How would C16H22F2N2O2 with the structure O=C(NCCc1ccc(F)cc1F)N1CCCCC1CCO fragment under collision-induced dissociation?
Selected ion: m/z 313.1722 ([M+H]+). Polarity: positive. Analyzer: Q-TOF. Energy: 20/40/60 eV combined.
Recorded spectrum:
- BIG PEAKS (>30%): 130.123 [C7H16NO+]
- MID-SIZE PEAKS (5-30%): 313.173 [C16H23F2N2O2+] 95.086 [C7H11+] 112.113 [C7H14N+] 156.102 [C8H14NO2+] 84.081 [C5H10N+]
- SMALL PEAKS (<5%): 67.055 [C5H7+] 128.071 [C6H10NO2+] 71.049 [C4H7O+] 141.051 [C8H7F2+] 113.096 [C7H13O+]
